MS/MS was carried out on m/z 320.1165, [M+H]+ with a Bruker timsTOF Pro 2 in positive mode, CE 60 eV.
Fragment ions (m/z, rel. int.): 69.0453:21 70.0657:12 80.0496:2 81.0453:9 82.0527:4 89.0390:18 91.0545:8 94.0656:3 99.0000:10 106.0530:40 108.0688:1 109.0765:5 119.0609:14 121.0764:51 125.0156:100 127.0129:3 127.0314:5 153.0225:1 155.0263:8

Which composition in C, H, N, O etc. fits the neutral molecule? C16H18ClN3O2
Structure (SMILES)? COc1cccc(Cl)c1CC(=O)N1CCCC1c1ncc[nH]1
Name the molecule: 2-(2-chloro-6-methoxyphenyl)-1-[2-(1H-imidazol-2-yl)pyrrolidin-1-yl]ethan-1-one
